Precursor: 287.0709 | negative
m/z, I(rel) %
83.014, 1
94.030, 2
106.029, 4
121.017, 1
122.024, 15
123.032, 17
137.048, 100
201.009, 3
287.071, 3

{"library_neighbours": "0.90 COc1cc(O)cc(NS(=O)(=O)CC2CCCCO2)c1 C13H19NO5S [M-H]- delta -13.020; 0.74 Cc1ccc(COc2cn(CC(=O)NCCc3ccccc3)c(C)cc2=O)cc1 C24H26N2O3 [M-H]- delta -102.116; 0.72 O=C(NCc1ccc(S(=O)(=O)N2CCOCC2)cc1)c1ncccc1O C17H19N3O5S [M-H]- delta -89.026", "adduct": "[M-H]-", "formula": "C11H16N2O5S", "rdbe": "5", "name": "N-(3-hydroxy-5-methoxyphenyl)morpholine-4-sulfonamide", "smiles": "COc1cc(O)cc(NS(=O)(=O)N2CCOCC2)c1", "instrument": "Bruker timsTOF Pro 2", "collision_energy": "40 eV", "ccs": "173.8"}
